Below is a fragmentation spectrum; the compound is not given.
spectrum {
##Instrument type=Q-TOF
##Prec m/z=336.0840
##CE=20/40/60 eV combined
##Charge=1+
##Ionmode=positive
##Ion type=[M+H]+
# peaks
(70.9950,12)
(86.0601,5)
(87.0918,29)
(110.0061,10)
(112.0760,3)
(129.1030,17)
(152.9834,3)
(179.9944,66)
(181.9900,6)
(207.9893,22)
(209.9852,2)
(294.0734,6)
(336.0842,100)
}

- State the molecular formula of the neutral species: C15H17N3O2S2
- Structure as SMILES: CC(=O)N1CCN(C(=O)Cc2csc(-c3ccsc3)n2)CC1
- Assigned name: 1-(4-acetylpiperazin-1-yl)-2-[2-(thiophen-3-yl)-1,3-thiazol-4-yl]ethan-1-one
